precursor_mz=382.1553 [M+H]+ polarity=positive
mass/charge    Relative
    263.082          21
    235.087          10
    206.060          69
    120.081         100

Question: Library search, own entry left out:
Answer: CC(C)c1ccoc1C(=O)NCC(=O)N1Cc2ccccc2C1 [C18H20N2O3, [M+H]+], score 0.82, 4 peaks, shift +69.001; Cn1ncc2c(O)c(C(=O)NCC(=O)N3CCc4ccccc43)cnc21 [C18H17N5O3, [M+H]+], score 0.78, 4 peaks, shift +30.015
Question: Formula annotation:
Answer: C24H19N3O2
Question: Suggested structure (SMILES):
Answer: N#Cc1ccccc1-c1ccccc1C(=O)NCC(=O)N1CCc2ccccc21
Question: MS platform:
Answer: Orbitrap ID-X
Question: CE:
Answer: 20% (normalized)
